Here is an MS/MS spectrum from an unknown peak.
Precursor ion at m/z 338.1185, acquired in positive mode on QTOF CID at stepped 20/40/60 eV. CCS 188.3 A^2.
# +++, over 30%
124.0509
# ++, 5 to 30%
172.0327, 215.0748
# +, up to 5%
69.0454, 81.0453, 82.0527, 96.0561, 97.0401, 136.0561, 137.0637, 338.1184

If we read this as [M+H]+, the neutral should be 338.1185 - 1.0073 = 337.1112 Da.
Formula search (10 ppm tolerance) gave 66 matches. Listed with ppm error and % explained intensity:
C10H14F3N7O3 +0.6 ppm, 100%
C15H17ClFN5O +2.0 ppm, 100%
C13H13F2N7O2 +4.0 ppm, 100%
C12H23N3O4S2 -5.3 ppm, 100%
The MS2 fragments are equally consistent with C15H17ClFN5O and with C10H14F3N7O3; C15H17ClFN5O is the formula (+2.0 ppm, RDBE 9).
Main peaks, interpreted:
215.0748 C10H13ClFN2+, loss of C5H5N3O
172.0327 C8H8ClFN+, loss of C7H10N4O
124.0509 C5H6N3O+, loss of C10H12ClFN2
Structural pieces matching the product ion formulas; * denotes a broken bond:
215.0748 *N1CCN(c2ccc(F)cc2Cl)CC1
124.0509 *C(=O)Nc1cnn(C)c1
It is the C15H17ClFN5O compound drawn as Cn1cc(NC(=O)N2CCN(c3ccc(F)cc3Cl)CC2)cn1.
